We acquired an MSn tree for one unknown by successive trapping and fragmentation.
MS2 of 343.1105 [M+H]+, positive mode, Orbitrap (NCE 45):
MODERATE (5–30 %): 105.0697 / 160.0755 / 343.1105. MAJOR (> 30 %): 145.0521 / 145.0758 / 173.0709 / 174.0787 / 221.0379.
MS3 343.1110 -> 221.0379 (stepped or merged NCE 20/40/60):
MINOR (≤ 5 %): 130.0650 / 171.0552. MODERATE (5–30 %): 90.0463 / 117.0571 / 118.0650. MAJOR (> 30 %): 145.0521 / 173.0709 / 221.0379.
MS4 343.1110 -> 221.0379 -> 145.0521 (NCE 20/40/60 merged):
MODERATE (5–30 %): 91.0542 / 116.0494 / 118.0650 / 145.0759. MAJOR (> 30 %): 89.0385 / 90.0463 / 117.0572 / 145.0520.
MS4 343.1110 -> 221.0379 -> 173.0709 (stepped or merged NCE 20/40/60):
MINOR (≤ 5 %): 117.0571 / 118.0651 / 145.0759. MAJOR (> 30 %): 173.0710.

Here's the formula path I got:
C18H19N2O3S+ -(C8H10O)-> C10H9N2O2S+ -(CH2NOS)-> C9H7NO+
C18H19N2O3S+ -(C8H10O)-> C10H9N2O2S+ -(OS)-> C10H9N2O+
- What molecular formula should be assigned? C18H18N2O3S
- Translate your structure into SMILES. Cc1cccc(CS(=O)(=O)NCc2ccc(-c3ccco3)nc2)c1
